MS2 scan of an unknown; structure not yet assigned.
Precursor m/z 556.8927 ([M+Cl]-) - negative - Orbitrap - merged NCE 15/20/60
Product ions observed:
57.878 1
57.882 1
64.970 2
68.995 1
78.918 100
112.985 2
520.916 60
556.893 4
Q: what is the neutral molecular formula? C20H16Br2N2O3S. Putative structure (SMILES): O=C(Nc1ccc(Br)cc1)c1ccc(Br)c(S(=O)(=O)NCc2ccccc2)c1. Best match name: RS-1.
